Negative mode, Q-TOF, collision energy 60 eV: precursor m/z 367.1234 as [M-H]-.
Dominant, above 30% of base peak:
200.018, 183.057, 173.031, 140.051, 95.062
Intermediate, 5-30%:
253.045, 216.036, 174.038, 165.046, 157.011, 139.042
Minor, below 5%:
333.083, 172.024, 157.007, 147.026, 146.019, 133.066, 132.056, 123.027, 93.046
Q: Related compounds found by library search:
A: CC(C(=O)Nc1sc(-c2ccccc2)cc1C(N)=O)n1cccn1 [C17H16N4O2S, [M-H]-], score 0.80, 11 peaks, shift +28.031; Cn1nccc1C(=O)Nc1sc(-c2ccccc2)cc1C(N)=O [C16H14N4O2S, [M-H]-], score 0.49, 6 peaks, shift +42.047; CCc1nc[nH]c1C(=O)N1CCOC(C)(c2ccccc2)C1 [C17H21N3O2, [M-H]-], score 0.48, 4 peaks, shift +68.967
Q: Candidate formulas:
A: C19H20N4O2S (-0.1 ppm), C13H24F4O5S (+7.1 ppm), C16H30ClO3PS (-9.5 ppm); 104 CHNOPSFCl formulas within 10 ppm
Q: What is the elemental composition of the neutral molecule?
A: C19H20N4O2S
Q: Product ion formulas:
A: 200.018 C11H6NOS-, 173.031 C10H7NS-, 95.062 C5H7N2-
Q: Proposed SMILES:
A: c1ccccc1-c1cc(C(N)=O)c(NC(=O)C(C)n2cnc(C)c2C)s1
